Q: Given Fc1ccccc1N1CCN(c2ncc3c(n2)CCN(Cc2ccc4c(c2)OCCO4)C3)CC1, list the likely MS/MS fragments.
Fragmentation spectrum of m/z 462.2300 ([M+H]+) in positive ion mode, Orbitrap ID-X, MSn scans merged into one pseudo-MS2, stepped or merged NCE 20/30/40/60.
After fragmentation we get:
51.0229 44 C4H3+
77.0384 33 C6H5+
91.0541 6 C7H7+
95.0490 13 C6H7O+
105.0334 13 C7H5O+
105.0446 4 C6H5N2+
121.0646 7 C8H9O+
123.0438 37 C7H7O2+
149.0594 100 C9H9O2+
283.1354 10 C16H16FN4+
312.1617 7 C17H19FN5+
462.2292 7 C26H29FN5O2+
